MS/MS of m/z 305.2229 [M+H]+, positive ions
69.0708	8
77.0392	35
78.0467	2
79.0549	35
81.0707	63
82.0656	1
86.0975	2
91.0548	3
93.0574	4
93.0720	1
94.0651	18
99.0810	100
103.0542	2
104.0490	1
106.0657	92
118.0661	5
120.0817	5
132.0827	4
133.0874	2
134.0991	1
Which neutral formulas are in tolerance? C18H28N2O2 (+1.8 ppm), C11H25FN8O (+6.9 ppm), C15H32N2O2S (-9.3 ppm); 9 CHNOPSFCl formulas within 10 ppm
Predicted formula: C18H28N2O2
Q: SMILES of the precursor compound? N(c1ccccc1)C(CNC(=O)C1CCOCC1C)C(C)C
Record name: 3-methyl-N-[3-methyl-2-(phenylamino)butyl]oxane-4-carboxamide
Which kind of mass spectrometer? Bruker timsTOF Pro 2
CE: 60 eV
Collision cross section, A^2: 177.2
